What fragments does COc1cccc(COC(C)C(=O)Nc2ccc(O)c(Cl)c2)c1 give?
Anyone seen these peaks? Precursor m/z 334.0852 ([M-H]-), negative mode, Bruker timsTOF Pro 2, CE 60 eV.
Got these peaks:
89.037; 82 | 105.034; 107 |
121.029; 148 | 132.011; 749 |
141.000; 873 | 141.004; 272 |
153.012; 873 | 153.020; 165 |
159.035; 76 | 160.039; 98 |
167.986; 1000
CCS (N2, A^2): 173.6
